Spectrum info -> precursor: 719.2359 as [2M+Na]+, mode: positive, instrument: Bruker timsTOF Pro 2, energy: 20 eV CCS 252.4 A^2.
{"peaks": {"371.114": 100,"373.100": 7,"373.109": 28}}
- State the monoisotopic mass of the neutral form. 348.1241
- Which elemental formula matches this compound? C18H21ClN2O3
